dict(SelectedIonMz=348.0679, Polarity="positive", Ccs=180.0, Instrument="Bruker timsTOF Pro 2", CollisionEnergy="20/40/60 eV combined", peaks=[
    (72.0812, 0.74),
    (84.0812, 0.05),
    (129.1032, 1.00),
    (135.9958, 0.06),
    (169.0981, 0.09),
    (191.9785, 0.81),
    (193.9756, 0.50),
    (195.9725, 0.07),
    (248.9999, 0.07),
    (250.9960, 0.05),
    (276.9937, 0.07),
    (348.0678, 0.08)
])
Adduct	[M+H]+
Formula	C14H16Cl2FN3O2
Rdbe	7
Groups	amide, aniline nitrogen, benzene ring, pyrrolidine, aryl fluoride, aryl chloride
Smiles	c1(F)cc(Cl)cc(Cl)c1NCC(=O)NCC(=O)N1CCCC1
